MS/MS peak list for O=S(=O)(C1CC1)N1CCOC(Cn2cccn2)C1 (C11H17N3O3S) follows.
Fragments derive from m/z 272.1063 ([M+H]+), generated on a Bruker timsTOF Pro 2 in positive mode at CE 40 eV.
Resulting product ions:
<pre>
1) (68.050, 36.5)
2) (81.045, 25.4)
3) (82.065, 19.1)
4) (98.061, 100.0)
5) (107.061, 67.1)
6) (108.069, 46.9)
7) (123.056, 50.2)
8) (125.072, 71.1)
9) (136.088, 28.3)
10) (148.044, 62.5)
11) (272.107, 64.3)
</pre>
